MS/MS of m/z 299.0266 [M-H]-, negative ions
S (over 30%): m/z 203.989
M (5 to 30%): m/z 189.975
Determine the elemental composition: C12H13ClN2O3S
Detected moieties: sulfonamide; benzene ring; aryl chloride
Top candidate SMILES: Cc1ccc(S(=O)(=O)NCCc2cnoc2)cc1Cl
Which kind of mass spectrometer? Bruker timsTOF Pro 2
Collision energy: 40 eV
CCS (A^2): 174.3
